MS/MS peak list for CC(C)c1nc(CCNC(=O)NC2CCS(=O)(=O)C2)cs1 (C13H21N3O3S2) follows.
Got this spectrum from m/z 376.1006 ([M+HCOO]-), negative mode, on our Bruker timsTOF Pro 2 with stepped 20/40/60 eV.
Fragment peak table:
5-30%: [376.1004, 78.9855]
30-100%: [212.0863, 330.0943, 117.0010]
Ion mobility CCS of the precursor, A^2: 189.8
